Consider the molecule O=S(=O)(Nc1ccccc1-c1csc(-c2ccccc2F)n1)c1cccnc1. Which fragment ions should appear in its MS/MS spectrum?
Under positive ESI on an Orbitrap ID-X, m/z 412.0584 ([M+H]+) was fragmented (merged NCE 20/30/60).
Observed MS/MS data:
(270.062;100) C15H11FN2S+
(149.029;76)
(237.082;24)
(412.058;19) C20H15FN3O2S2+
(122.040;18)
(139.001;7)
(117.057;3)
(131.060;3)
(148.021;2)
